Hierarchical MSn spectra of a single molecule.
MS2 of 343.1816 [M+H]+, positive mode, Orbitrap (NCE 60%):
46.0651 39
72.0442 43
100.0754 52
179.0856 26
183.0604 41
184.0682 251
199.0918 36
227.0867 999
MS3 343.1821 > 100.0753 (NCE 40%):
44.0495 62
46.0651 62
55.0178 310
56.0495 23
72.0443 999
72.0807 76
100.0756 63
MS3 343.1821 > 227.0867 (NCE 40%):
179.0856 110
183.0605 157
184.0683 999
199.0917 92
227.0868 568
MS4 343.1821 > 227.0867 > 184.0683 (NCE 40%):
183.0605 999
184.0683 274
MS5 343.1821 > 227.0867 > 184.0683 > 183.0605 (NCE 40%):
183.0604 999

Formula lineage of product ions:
C20H24FN2O2+ -(C15H14FNO)-> C5H10NO+
C20H24FN2O2+ -(C5H12N2O)-> C15H12FO+ -(C2H3O)-> C13H9F+ -(H)-> C13H8F+
Predicted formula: C20H23FN2O2. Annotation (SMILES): Cc1ccc(-c2ccc(C(=O)NCCC(=O)N(C)C)c(F)c2)cc1C.
